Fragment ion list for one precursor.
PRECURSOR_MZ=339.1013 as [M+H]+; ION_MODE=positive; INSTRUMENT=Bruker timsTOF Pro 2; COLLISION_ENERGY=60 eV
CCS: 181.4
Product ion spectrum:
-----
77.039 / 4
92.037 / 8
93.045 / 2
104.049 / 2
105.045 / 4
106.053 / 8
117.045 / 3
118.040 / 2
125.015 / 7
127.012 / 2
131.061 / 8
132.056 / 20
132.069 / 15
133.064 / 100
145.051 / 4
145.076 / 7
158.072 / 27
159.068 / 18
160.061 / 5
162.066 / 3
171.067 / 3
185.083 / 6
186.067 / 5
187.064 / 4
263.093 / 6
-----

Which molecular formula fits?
C18H15ClN4O
Compound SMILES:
C#CCN(Cc1ccccc1Cl)C(=O)c1cnc2c(c1)ncn2C
